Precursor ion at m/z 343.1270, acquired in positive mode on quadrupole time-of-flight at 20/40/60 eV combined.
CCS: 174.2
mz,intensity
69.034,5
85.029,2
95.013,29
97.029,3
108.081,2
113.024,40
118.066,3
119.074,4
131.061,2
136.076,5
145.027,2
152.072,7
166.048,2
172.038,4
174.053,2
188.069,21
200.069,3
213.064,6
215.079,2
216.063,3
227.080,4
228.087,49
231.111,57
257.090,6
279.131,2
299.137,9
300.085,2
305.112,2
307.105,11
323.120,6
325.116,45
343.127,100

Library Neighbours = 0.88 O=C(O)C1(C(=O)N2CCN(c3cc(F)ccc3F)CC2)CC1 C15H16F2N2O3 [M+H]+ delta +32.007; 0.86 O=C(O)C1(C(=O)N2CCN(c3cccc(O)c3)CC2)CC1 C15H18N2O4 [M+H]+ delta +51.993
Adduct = [M+H]+
Formula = C16H17F3N2O3
Smiles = O=C(O)C1(C(=O)N2CCN(c3ccc(C(F)(F)F)cc3)CC2)CC1
